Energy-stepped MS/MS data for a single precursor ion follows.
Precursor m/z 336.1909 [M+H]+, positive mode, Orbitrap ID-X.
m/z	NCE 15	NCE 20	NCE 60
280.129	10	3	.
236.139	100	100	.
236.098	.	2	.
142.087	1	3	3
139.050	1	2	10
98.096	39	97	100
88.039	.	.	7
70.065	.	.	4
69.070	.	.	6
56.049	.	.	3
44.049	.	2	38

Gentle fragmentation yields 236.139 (C12H18N3O2+) as the main ion, while stronger fragmentation makes 98.096 (C6H12N+) the main ion.
- Major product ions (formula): 236.139 C12H18N3O2+; 139.050 C6H7N2O2+; 98.096 C6H12N+; 44.049 C2H6N+
- Which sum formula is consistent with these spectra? C17H25N3O4
- SMILES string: CC(C)(C)OC(=O)N1CCCC(COc2cc(C(N)=O)ccn2)C1
